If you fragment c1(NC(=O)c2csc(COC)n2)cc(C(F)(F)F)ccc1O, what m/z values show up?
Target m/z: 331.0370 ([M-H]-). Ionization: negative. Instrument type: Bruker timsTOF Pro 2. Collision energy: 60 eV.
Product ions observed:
- > 30 %: 162.000 [C8HFNO2-]; 182.007; 202.013
- 5–30 %: 81.976 [C3NS-]; 106.010; 113.999; 134.005 [C7HFNO-]; 134.988; 146.005; 156.027 [C7H4F2NO-]; 166.011 [C8H2F2NO-]; 186.018; 226.012; 241.991
- ≤ 5 %: 98.002; 106.994
Ion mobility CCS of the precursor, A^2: 174.4
